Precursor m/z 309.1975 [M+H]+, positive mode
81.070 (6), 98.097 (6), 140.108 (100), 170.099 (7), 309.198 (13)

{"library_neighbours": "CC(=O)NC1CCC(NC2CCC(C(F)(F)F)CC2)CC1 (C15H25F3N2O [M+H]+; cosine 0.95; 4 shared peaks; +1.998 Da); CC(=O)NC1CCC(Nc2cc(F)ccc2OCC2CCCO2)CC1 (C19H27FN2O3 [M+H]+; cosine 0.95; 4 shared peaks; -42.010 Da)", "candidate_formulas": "C17H25FN2O2 (+0.7 ppm), C18H29O2P (-1.0 ppm), C10H25FN8S (-1.5 ppm); 15 CHNOPSFCl formulas within 10 ppm", "formula": "C17H25FN2O2", "precursor_ion": "C17H26FN2O2+", "fragments": "170.099 C9H13FNO+, 140.108 C8H14NO+, 98.097 C6H12N+, 81.070 C6H9+", "rdbe": "6", "smiles": "CC(=O)NC1CCC(NC(C)COc2ccc(F)cc2)CC1", "instrument": "Bruker timsTOF Pro 2", "collision_energy": "20 eV", "ccs": "184.1"}
